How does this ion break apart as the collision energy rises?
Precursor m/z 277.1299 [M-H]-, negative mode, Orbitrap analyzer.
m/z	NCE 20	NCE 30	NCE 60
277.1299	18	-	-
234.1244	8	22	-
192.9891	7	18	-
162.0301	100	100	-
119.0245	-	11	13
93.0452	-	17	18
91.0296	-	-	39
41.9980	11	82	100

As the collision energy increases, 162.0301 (C7H4N3O2-) gives way to 41.9980 (CNO-) as the dominant ion.
formula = C13H18N4O3
smiles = CN(CC1CCOC1)C(=O)Nc1cccc(C(N)=O)n1
